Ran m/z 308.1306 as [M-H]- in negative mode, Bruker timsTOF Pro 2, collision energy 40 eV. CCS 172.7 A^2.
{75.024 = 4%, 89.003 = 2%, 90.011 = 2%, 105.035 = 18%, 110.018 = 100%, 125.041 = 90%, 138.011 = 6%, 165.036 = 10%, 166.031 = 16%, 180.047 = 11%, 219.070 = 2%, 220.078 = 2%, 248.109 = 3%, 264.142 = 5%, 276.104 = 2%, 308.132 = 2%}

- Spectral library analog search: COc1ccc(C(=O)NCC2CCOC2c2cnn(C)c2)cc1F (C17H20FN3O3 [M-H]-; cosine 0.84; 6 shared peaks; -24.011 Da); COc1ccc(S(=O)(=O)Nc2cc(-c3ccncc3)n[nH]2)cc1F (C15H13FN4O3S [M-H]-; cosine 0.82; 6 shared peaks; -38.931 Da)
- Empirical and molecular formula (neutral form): C16H20FNO4
- MS2 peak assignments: 264.142 C15H19FNO2-; 180.047 C9H7FNO2-; 166.031 C8H5FNO2-; 165.036 C9H6FO2-; 125.041 C7H6FO-; 110.018 C6H3FO-; 105.035 C7H5O-; 75.024 C6H3-
- Which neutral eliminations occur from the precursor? CO2 (carbon dioxide) to 264.142
- Annotated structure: COc1ccc(C(=O)N2CCCCC2CCC(=O)O)cc1F
